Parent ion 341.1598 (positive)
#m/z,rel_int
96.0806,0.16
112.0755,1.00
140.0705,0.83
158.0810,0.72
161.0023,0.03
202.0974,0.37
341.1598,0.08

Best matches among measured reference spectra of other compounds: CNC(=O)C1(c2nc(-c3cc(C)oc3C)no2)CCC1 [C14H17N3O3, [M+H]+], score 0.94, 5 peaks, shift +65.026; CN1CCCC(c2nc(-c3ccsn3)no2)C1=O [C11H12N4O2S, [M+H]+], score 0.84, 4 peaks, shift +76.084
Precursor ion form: [M+H]+
What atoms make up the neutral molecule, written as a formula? C18H20N4O3
Annotate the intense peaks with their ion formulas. 202.0974 C11H12N3O+, 112.0755 C6H10NO+, 96.0806 C6H10N+
What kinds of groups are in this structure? amide; lactam; benzene ring
Annotated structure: CNC(=O)C1(c2nc(-c3ccc(N4CCCC4=O)cc3)no2)CCC1
Instrument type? Orbitrap ID-X
Collision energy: NCE 15%
